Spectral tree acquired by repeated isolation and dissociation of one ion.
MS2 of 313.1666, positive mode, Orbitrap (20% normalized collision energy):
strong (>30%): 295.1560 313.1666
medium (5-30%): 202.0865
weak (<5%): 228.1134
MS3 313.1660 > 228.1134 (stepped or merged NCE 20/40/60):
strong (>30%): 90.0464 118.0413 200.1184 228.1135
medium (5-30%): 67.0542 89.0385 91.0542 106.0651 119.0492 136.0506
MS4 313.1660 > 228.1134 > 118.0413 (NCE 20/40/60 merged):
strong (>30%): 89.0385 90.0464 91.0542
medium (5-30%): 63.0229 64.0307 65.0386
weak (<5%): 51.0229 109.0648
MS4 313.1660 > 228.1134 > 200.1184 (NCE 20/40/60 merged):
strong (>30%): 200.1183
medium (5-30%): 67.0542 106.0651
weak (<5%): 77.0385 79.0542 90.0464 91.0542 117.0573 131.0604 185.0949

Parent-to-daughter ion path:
C17H21N4O2+ -(C4H7NO)-> C13H14N3O+ -(C5H8N3)-> C8H6O+
C17H21N4O2+ -(C4H7NO)-> C13H14N3O+ -(CO)-> C12H14N3+
State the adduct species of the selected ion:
[M+H]+
Proposed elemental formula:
C17H20N4O2
Output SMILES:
Cc1[nH]nc(NC(=O)c2ccc(CN3CCCC3=O)cc2)c1C
